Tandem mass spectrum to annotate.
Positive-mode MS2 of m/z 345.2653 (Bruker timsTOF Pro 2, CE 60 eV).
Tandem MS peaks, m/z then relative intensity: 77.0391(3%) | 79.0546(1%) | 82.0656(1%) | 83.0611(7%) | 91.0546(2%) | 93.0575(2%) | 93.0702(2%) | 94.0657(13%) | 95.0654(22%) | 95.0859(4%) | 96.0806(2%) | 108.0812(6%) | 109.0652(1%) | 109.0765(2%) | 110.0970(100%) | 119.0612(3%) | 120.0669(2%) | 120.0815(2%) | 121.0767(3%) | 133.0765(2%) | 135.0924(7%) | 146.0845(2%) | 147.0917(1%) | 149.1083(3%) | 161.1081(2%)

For [M+H]+ the neutral molecule weighs 345.2653 - 1.0073 = 344.2580.
Neutral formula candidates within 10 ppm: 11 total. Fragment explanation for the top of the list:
C20H32N4O +1.2 ppm, 87%
C17H33FN4O2 -2.1 ppm, 72%
C13H29FN10 +5.7 ppm, 82%
Scoring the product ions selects C20H32N4O (mass error +1.2 ppm, RDBE 7).
Consistent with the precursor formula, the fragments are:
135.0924 C8H11N2+, loss of C12H22N2O
110.0970 C7H12N+, loss of C13H21N3O
108.0812 C7H10N+, loss of C13H23N3O
95.0859 C7H11+, loss of C13H22N4O
94.0657 C6H8N+, loss of C14H25N3O
83.0611 C4H7N2+, loss of C16H26N2O
77.0391 C6H5+, loss of C14H28N4O
The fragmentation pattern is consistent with CN(CC1CCCN(C)C1c1cncn1C)C(=O)C(C1CC1)C1CC1, formula C20H32N4O.
